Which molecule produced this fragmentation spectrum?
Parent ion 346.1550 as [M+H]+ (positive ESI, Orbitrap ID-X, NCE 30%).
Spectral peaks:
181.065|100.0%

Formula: C21H19N3O2
Smiles: O=C(c1ccc(-c2ccccc2)cc1)N1CC(c2nc(C3CC3)no2)C1
